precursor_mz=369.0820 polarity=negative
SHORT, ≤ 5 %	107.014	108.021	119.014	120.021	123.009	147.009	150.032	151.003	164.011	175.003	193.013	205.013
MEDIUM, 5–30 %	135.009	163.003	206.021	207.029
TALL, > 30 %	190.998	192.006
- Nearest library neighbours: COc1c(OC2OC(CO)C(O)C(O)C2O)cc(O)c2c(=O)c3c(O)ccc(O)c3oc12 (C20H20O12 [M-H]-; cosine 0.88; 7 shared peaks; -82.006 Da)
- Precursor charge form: [M-H]-
- Monoisotopic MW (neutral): 370.0900
- Determine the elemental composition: C16H18O10
- Deduce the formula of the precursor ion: C16H17O10-
- Assign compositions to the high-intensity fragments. 207.029 C10H7O5-; 206.021 C10H6O5-; 192.006 C9H4O5-; 190.998 C9H3O5-; 163.003 C8H3O4-; 107.014 C6H3O2-
- Compound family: Coumarin glycosides
- Predicted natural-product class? Shikimates and Phenylpropanoids; Coumarins
- Can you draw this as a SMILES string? COc1cc2ccc(=O)oc2c(OC2OC(CO)C(O)C(O)C2O)c1O
- What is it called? Fraxin
- Which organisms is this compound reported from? Fraxinus ornus, Fraxinus longicuspis, Fraxinus excelsior, Parthenocissus tricuspidata and others
- Instrument: Orbitrap ID-X
- CE: 60% (normalized)
